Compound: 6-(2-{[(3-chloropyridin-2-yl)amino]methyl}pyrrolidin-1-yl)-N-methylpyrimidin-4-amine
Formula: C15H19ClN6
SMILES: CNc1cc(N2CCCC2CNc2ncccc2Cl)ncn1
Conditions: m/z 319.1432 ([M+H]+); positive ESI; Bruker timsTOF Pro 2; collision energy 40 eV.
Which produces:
strong (>30%): 191.130 137.083
medium (5-30%): 163.099 81.046
weak (<5%): 141.022 149.083 195.069 167.038
Ion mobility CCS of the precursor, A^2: 171.2
